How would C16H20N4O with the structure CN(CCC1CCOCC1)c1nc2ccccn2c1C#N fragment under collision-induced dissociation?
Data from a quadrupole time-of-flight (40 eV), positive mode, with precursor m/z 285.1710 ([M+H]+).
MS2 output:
 Peak m/z abundance assignment
=============================
 185.0833       100  C10H9N4+
 184.0791         5
 173.0830        69   C9H9N4+
 171.0673        11   C9H7N4+
 146.0722        10   C8H8N3+
 144.0561        17   C8H6N3+
 113.0966         7   C7H13O+
  95.0864         6    C7H11+
